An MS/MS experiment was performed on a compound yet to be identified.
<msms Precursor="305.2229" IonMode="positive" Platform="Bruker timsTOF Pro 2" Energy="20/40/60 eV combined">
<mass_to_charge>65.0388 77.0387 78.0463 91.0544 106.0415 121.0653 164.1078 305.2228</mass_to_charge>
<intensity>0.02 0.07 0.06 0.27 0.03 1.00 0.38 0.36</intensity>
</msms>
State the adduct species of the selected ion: [M+H]+
What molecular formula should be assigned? C18H28N2O2
Report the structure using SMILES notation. COc1cccc(CN(C)CC(=O)NC2CCCCC2C)c1
Record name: 2-{[(3-methoxyphenyl)methyl](methyl)amino}-N-(2-methylcyclohexyl)acetamide
